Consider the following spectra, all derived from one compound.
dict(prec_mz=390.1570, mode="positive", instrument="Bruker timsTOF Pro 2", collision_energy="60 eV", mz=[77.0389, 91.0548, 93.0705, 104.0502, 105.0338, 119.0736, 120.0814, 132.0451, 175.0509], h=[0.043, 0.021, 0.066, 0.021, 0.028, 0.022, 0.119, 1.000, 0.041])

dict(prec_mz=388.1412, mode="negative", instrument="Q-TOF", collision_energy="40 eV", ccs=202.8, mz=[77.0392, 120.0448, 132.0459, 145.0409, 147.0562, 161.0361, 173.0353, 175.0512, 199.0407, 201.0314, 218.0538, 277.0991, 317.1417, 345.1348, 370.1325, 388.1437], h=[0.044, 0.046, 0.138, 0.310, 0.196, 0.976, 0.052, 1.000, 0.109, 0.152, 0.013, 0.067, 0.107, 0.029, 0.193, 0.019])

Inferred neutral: 389.1497 from 390.1570 as [M+H]+; 389.1485 from 388.1412 as [M-H]-
Formula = C21H19N5O3
Fragments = from the [M+H]+ precursor, 175.0509 C9H7N2O2+; 132.0451 C8H6NO+; 120.0814 C8H10N+; 93.0705 C7H9+; 77.0389 C6H5+
Smiles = O=C(Cn1c(=O)[nH]c(=O)c2ccccc21)NCc1ccc(Cn2ccnc2)cc1
